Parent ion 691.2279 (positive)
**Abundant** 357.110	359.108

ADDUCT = [2M+Na]+
NEUTRAL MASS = 334.1197
FORMULA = C16H19ClN4O2
INSTRUMENT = Bruker timsTOF Pro 2
COLLISION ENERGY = 20/40/60 eV combined
CCS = 258.4
